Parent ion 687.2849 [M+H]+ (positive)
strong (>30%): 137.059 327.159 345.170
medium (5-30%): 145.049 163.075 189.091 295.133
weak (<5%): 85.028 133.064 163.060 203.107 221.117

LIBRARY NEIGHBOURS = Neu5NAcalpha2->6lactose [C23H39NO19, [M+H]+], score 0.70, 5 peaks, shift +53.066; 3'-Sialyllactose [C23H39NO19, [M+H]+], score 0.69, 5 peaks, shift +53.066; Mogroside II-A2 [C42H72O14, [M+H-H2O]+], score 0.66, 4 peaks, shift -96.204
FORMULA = C32H46O16
FRAGMENTS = 345.170 C20H25O5+; 327.159 C20H23O4+; 295.133 C19H19O3+; 189.091 C12H13O2+; 163.075 C10H11O2+; 145.049 C6H9O4+; 137.059 C8H9O2+; 133.064 C9H9O+
CLASS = Lignans, neolignans and related compounds / Lignan glycosides
SMILES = COc1cc(CC(COC2OC(CO)C(O)C(O)C2O)C(COC2OC(CO)C(O)C(O)C2O)Cc2ccc(O)c(OC)c2)ccc1O
NAME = Secoisolariciresinol diglucoside
MAIN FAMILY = Linaceae
INSTRUMENT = Orbitrap ID-X
COLLISION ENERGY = NCE 15
